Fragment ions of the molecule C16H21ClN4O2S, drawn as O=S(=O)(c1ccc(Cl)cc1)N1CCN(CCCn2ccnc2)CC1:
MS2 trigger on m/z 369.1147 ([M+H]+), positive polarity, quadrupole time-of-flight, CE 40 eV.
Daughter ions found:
mz,intensity
84.0808,133
97.0762,238
273.0466,999
301.0779,768
